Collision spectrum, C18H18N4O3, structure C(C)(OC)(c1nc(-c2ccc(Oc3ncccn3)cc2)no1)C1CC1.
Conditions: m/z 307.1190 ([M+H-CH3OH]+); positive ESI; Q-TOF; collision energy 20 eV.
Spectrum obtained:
77.040:3 94.066:26 95.050:100 211.062:7 213.078:3 239.057:90 251.092:6 265.110:4 279.124:23 291.087:3 292.095:3 307.119:37
